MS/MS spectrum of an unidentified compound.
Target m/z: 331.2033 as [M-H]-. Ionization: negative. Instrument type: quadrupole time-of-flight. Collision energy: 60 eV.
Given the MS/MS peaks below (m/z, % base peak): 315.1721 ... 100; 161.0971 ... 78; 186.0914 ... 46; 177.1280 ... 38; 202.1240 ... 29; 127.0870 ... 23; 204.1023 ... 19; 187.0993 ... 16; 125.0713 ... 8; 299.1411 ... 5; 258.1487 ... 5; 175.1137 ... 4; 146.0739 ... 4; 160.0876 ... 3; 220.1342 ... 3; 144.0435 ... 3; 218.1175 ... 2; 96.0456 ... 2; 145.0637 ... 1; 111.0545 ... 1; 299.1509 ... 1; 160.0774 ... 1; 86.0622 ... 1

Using [M-H]-, the arithmetic 331.2033 + 1.0073 gives 332.2106 Da for M.
19 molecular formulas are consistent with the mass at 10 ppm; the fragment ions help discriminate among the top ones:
C12H28N8OS -0.3 ppm, 82%
C19H28N2O3 +1.8 ppm, 98%
C17H25FN6 -5.7 ppm, 88%
The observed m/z 204.1023 matches C12H14NO2-, which is contained in C19H28N2O3 and absent from C17H25FN6.
On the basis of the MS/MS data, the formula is C19H28N2O3 (+1.8 ppm; 7 rings and double bonds).
The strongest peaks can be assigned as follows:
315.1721 C18H23N2O3-, loss of CH4
204.1023 C12H14NO2-, loss of C7H13NO
202.1240 C13H16NO-, loss of C6H11NO2
186.0914 C12H12NO-, loss of C7H15NO2
177.1280 C12H17O-, loss of C7H10N2O2
161.0971 C11H13O-, loss of C8H14N2O2
127.0870 C6H11N2O-, loss of C13H16O2
Substructures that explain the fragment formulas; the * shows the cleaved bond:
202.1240 *NC(=O)c1cc(C(C)C)cc(C(C)C)c1*
177.1280 *c1cc(C(C)C)cc(C(C)C)c1O
127.0870 *NC1CCC(=O)N(C)C1
ID: CC(C)c1cc(C(=O)NC2CCC(=O)N(C)C2)c(O)c(C(C)C)c1  FORMULA: C19H28N2O3
